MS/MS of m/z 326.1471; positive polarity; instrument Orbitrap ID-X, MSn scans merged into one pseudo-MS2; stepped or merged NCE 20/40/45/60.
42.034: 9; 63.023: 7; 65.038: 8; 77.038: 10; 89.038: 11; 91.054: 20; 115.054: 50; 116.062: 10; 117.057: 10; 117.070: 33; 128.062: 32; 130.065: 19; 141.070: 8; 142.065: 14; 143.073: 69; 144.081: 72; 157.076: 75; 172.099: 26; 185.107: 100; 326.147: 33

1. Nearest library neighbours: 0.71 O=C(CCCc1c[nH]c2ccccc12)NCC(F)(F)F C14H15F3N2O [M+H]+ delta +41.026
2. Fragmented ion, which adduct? [M+H]+
3. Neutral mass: 325.1402
4. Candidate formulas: C16H18F3N3O (-1.1 ppm), C11H24N3O6P (-1.4 ppm), C19H17F2N3 (+2.4 ppm), C11H21F2N5O2S (+4.4 ppm), C13H19F4N3O2 (-4.7 ppm); 19 CHNOPSFCl formulas within 5 ppm
5. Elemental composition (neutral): C16H18F3N3O
6. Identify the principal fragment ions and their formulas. 185.107 C12H13N2+; 172.099 C11H12N2+; 157.076 C10H9N2+; 144.081 C10H10N+; 143.073 C10H9N+
7. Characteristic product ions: 91.054 = benzyl/tropylium; 77.038 = phenyl
8. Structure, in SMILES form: Cn1nccc1-c1ccc(CCNC(=O)CCC(F)(F)F)cc1
9. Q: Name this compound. 4,4,4-trifluoro-N-{2-[4-(1-methyl-1H-pyrazol-5-yl)phenyl]ethyl}butanamide
